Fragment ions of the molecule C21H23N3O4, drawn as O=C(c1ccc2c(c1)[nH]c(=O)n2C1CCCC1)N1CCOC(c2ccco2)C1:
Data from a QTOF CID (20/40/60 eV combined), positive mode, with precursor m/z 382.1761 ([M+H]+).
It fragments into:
161.035 100 C8H5N2O2+
229.098 70 C13H13N2O2+
382.177 52 C21H24N3O4+
133.040 36 C7H5N2O+
105.045 12 C6H5N2+
314.151 11 C17H20N3O3+
295.145 8
184.059 7
227.082 6 C13H11N2O2+
199.088 4 C12H11N2O+
228.079 4
364.167 4 C21H22N3O3+
